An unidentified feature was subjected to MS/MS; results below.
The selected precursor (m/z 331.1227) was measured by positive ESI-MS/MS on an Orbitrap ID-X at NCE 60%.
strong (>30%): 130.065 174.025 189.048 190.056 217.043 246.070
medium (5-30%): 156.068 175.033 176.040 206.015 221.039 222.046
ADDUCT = [M+H]+
NEUTRAL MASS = 330.1150
PRECURSOR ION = C16H19N4O2S+
FRAGMENTS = 246.070 C12H12N3OS+; 217.043 C11H9N2OS+; 190.056 C10H10N2S+; 189.048 C10H9N2S+; 174.025 C9H6N2S+
FORMULA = C16H18N4O2S
RDBE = 10
GROUPS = amide; thioether; benzene ring; imidazole
SMILES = C=CCNC(=O)CNC(=O)c1cccc(-n2ccnc2SC)c1
